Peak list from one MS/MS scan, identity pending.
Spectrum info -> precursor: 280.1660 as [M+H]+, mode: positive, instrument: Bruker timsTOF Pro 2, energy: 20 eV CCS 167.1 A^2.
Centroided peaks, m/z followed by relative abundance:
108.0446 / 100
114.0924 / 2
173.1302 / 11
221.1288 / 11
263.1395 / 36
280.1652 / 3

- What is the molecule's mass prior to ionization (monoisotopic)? 279.1583
- Looking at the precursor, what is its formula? C14H22N3O3+
- Formula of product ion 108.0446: C6H6NO+
- Characteristic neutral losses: H3N (ammonia) to 263.1395
- State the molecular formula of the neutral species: C14H21N3O3
- Unsaturation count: 6
- Elucidated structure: N(C(=O)c1cc[nH]c1C)C(CC(N)=O)C1CCOCC1
- What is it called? 3-[(2-methyl-1H-pyrrol-3-yl)formamido]-3-(oxan-4-yl)propanamide
